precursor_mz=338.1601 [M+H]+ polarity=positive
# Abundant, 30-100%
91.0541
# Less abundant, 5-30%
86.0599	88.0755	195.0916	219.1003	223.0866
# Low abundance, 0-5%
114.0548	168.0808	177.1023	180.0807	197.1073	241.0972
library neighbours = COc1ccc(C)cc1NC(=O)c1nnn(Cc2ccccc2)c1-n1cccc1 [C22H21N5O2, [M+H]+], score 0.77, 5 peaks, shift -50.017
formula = C18H19N5O2
fragments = 114.0548 C5H8NO2+, 91.0541 C7H7+, 88.0755 C4H10NO+, 86.0599 C4H8NO+
diagnostic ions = 91.0541 = benzyl/tropylium
smiles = O=C(c1nnn(Cc2ccccc2)c1-n1cccc1)N1CCOCC1
instrument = Orbitrap ID-X
collision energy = 30% (normalized)
